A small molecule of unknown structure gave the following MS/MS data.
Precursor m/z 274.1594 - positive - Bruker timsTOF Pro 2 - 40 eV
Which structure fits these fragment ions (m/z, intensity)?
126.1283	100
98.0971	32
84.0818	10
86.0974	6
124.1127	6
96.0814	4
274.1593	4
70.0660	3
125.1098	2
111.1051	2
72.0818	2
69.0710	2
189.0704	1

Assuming [M+H]+, subtracting the adduct gives 274.1594 - 1.0073 = 273.1521 Da for the neutral.
At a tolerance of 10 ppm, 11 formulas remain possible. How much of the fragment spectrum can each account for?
C20H19N +1.4 ppm, 99%
C10H17F2N7 +2.8 ppm, 99%
C12H23N3O2S +3.8 ppm, 99%
Fragments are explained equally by C12H23N3O2S and C20H19N; identified formula C12H23N3O2S (+3.8 ppm, RDBE 3).
Fragment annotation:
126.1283 C8H16N+, loss of C4H8N2O2S
124.1127 C8H14N+, loss of C4H10N2O2S
98.0971 C6H12N+, loss of C6H12N2O2S
86.0974 C5H12N+, loss of C7H12N2O2S
84.0818 C5H10N+, loss of C7H14N2O2S; tetrahydropyridinium (piperidine type)
Spectrum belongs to 3-cyano-N-[1-(piperidin-1-yl)propan-2-yl]propane-1-sulfonamide (C12H23N3O2S); structure given as CC(CN1CCCCC1)NS(=O)(=O)CCCC#N.
Spatial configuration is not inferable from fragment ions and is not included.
